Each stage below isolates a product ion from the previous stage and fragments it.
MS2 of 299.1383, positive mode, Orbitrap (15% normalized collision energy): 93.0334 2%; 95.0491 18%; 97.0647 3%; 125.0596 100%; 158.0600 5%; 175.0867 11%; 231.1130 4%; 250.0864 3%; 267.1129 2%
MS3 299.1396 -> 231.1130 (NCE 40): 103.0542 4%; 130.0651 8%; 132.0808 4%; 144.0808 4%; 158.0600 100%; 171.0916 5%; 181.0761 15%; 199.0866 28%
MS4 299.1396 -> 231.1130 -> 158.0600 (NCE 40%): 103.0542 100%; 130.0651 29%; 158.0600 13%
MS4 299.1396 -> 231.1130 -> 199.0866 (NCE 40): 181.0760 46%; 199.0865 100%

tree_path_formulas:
C17H19N2O3+ -(C4H4O)-> C13H15N2O2+ -(C3H7NO)-> C10H8NO+
C17H19N2O3+ -(C4H4O)-> C13H15N2O2+ -(CH4O)-> C12H11N2O+
ADDUCT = [M+H]+
FORMULA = C17H18N2O3
SMILES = COCC(NC(=O)c1cc2cccc(C)c2[nH]1)c1ccco1
